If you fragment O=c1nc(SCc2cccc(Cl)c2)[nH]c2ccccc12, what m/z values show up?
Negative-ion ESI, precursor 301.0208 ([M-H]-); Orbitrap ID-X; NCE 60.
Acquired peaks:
{mz:41.9980 int:996 CNO- / mz:57.9751 int:175 / mz:116.0373 int:343 C7H4N2- / mz:145.0400 int:234 C8H5N2O- / mz:148.0092 int:145 / mz:158.0477 int:22 / mz:176.0040 int:404 / mz:180.9758 int:29 / mz:189.0129 int:22 / mz:231.0553 int:40 / mz:232.0635 int:31 / mz:267.0320 int:999}
